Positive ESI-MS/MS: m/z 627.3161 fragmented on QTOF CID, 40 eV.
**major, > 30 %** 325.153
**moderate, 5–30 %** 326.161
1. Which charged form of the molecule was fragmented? [2M+Na]+
2. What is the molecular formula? C17H22N2O3
3. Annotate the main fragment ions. 325.153 C17H22N2NaO3+
